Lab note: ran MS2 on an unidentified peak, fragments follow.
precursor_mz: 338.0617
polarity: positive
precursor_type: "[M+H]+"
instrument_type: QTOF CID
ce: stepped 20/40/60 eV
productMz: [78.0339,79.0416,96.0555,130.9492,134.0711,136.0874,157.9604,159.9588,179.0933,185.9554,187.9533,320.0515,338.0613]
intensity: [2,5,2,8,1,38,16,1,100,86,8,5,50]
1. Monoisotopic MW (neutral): 337.0538
2. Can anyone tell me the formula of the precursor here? C13H17BrN5O+
3. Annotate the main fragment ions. 320.0515 C13H15BrN5+; 185.9554 C6H5BrNO+; 179.0933 C8H11N4O+; 157.9604 C5H5BrN+; 136.0874 C7H10N3+; 79.0416 C5H5N+
4. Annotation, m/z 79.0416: C5H5N+
5. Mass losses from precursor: H2O (water) to 320.0515
6. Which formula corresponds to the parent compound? C13H16BrN5O
7. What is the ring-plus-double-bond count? 8
8. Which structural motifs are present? amide; aryl bromide
9. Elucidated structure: Cn1cc(Br)cc1C(=O)NCCc1nncn1C1CC1
